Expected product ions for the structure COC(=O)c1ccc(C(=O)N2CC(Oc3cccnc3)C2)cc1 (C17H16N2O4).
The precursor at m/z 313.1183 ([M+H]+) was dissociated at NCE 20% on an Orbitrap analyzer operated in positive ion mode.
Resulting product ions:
over 30%: [163.0389,218.0813,258.0761,313.1184]
5 to 30%: [96.0442,134.0599,176.0706,188.0707]
